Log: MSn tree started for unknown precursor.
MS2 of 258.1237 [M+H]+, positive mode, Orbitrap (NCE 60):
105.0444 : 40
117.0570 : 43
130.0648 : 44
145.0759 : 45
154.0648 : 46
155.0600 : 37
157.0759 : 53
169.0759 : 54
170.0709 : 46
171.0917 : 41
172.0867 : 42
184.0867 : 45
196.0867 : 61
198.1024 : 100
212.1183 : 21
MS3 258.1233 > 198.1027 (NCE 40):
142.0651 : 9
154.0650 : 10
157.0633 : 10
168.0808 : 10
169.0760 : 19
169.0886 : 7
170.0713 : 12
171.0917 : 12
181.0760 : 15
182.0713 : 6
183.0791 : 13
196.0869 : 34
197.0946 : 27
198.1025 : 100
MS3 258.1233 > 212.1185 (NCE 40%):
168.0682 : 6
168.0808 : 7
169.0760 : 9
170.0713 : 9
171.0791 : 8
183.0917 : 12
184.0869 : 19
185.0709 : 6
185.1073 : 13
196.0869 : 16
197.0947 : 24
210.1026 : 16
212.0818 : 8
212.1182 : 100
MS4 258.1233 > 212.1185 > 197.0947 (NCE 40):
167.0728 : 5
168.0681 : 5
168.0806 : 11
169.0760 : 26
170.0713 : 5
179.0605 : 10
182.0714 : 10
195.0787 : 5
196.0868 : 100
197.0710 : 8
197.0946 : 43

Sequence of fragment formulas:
C14H16N3O2+ -(C2H4O2)-> C12H12N3+
C14H16N3O2+ -(CH2O2)-> C13H14N3+ -(CH3)-> C12H11N3+
1. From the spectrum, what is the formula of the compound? C14H15N3O2
2. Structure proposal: Cn1nc(C2CC2)c2c(C(=O)O)cc(C3CC3)nc21
